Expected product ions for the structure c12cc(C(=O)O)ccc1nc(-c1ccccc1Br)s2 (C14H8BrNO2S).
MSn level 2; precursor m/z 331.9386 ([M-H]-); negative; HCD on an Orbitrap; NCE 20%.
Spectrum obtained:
MZ=78.9183|INT=100[Br-] MZ=134.0062|INT=15[C7H4NS-] MZ=287.9477|INT=54[C13H7BrNS-] MZ=331.9375|INT=24[C14H7BrNO2S-]
